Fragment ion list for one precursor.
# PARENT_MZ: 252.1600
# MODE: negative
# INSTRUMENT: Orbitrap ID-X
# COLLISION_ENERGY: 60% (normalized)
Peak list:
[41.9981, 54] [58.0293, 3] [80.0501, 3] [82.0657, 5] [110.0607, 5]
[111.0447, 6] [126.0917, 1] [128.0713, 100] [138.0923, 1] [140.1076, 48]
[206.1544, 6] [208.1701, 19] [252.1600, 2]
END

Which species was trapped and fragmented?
[M-H]-
Molecular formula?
C14H23NO3
Deduced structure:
C1CCCC(C(=O)NC2CCC(C(=O)O)C2)CC1
